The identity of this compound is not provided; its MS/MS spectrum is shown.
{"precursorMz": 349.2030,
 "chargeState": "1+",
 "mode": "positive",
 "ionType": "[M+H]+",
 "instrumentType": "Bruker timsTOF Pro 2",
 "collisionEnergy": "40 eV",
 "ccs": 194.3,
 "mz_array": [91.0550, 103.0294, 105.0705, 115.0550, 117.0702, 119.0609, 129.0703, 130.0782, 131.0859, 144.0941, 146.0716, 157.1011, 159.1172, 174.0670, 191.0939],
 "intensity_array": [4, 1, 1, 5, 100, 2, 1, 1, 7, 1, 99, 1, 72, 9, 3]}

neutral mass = 348.1950
fragments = 174.0670 C9H8N3O+; 159.1172 C12H15+; 146.0716 C8H8N3+; 131.0859 C10H11+; 117.0702 C9H9+
formula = C21H24N4O
rdbe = 12
smiles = CN(CC(=O)NC1CCC(C)(C)c2ccccc21)c1ccc(C#N)cn1
